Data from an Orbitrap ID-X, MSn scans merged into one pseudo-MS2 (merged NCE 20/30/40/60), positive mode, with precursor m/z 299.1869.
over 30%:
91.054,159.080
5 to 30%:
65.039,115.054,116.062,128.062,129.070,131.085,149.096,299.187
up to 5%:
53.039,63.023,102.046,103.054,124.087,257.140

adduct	[M+H]+
neutral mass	298.1794
formula	C17H22N4O
fragments	159.080 C11H11O+, 131.085 C10H11+, 129.070 C10H9+, 128.062 C10H8+, 116.062 C9H8+, 115.054 C9H7+, 91.054 C7H7+
rdbe	9
smiles	CC(C)n1cnnc1CNC(=O)c1ccc2c(c1)CCCC2
